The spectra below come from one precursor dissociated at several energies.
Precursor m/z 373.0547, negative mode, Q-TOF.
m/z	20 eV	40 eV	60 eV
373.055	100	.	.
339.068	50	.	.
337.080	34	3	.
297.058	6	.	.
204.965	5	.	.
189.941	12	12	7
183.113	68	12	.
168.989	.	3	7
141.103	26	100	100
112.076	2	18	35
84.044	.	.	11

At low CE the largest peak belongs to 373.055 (C16H19Cl2N2O2S-); by high CE, 141.103 (C7H13N2O-) is largest.
Question: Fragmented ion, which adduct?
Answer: [M-H]-
Question: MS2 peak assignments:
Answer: 337.080 C16H18ClN2O2S-; 189.941 C7H4Cl2S-; 183.113 C9H15N2O2-; 141.103 C7H13N2O-; 112.076 C6H10NO-; 84.044 C4H6NO-
Question: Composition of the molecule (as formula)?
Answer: C16H20Cl2N2O2S
Question: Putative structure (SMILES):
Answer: CC(=O)N1CCC(NC(=O)CSCc2ccc(Cl)cc2Cl)CC1
Question: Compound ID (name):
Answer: N-(1-acetylpiperidin-4-yl)-2-{[(2,4-dichlorophenyl)methyl]sulfanyl}acetamide
